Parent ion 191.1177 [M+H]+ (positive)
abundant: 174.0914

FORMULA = C11H14N2O
NEUTRAL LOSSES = H3N (ammonia) to 174.0914
GROUPS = phenol, primary amine, benzene ring, indole
SMILES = Cc1[nH]c2ccc(O)cc2c1CCN
NAME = 2-Methyl-5-hydroxytryptamine
INSTRUMENT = Orbitrap ID-X
COLLISION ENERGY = NCE 20
